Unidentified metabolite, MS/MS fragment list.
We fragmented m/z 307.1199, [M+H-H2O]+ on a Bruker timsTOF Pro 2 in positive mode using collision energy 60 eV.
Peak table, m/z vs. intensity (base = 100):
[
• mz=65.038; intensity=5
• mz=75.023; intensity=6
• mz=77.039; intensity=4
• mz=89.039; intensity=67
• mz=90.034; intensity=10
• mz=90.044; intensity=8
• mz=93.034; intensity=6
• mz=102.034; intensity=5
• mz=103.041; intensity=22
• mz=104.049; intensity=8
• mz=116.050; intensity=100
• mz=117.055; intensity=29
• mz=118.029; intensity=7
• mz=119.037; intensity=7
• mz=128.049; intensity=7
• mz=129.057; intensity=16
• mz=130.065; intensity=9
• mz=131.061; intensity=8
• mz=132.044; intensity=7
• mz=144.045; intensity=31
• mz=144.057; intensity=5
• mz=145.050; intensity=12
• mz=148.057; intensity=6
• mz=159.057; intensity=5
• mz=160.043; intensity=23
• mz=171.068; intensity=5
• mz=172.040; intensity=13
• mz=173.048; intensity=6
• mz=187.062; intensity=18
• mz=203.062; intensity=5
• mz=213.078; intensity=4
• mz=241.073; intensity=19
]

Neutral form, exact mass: 324.1222. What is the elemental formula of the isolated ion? C17H15N4O2+. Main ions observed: 241.073 C12H9N4O2+; 187.062 C9H7N4O+; 172.040 C10H6NO2+; 144.045 C9H6NO+; 129.057 C9H7N+; 116.050 C8H6N+; 103.041 C7H5N+; 89.039 C7H5+. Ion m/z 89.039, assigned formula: C7H5+. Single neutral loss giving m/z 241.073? C5H6. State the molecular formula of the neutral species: C17H16N4O3. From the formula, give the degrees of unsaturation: 12. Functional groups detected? carboxylic acid; amide; benzene ring. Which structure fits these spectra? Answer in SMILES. O=C(O)C1C2C=CC(C2)C1C(=O)Nc1cccc(-n2ccnn2)c1.
